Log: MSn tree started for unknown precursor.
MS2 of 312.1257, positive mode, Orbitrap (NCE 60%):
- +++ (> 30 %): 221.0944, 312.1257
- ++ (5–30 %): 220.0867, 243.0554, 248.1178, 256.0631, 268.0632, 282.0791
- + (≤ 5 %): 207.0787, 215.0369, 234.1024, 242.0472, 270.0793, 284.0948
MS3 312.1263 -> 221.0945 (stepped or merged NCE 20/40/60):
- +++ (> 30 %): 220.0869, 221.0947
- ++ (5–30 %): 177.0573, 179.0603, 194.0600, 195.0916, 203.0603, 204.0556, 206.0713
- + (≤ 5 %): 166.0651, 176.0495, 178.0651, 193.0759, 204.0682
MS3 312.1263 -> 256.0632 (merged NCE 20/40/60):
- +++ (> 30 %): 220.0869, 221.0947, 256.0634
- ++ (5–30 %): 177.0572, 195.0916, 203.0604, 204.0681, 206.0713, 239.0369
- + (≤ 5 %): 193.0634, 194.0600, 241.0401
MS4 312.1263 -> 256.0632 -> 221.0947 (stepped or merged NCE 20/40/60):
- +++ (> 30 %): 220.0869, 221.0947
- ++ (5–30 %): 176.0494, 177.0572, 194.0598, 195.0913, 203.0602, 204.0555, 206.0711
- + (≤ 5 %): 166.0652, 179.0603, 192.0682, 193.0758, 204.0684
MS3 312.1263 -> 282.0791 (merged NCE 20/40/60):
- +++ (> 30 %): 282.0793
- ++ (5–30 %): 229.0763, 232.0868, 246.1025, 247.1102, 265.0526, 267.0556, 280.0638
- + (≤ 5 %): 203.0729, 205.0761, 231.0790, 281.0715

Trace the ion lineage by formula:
C18H19ClN3+ -(C4H8Cl)-> C14H11N3+
C18H19ClN3+ -(C4H8)-> C14H11ClN3+ -(Cl)-> C14H11N3+
C18H19ClN3+ -(C2H6)-> C16H13ClN3+
PRECURSOR_TYPE:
[M+H]+
Formula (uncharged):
C18H18ClN3
Write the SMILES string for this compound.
CCC1CCc2nc(N)c(C#N)c(-c3ccccc3Cl)c2C1
